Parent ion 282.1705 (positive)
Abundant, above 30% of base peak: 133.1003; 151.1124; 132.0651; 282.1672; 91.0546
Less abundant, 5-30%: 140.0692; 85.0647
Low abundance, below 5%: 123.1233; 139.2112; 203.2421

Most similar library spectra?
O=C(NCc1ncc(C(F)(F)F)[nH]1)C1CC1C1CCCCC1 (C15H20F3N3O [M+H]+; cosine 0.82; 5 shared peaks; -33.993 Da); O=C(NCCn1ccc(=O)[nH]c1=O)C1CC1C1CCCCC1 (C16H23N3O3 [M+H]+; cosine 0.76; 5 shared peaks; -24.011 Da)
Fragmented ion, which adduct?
[M+H]+
Neutral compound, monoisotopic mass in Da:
281.1627
Top-ranked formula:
C15H23NO4
Elemental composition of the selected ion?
C15H24NO4+
Report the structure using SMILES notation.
O=C(O)C1CN(C(=O)C2CC2C2CCCCC2)CCO1
Which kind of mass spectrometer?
Bruker timsTOF Pro 2
Which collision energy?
20 eV
Collision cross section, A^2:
240.8
